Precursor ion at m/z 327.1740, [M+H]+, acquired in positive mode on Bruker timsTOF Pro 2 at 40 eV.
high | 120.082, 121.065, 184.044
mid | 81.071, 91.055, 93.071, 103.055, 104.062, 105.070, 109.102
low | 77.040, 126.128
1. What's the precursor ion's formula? C16H27N2O3S+
2. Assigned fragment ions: 184.044 C8H10NO2S+, 120.082 C8H10N+, 105.070 C8H9+, 104.062 C8H8+, 103.055 C8H7+
3. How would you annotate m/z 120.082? C8H10N+
4. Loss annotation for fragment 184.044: C8H17NO
5. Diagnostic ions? 91.055 = benzyl/tropylium; 77.040 = phenyl
6. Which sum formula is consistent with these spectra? C16H26N2O3S
7. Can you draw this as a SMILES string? CC(NCC1(C(O)C(C)C)CC1)c1ccc(S(N)(=O)=O)cc1
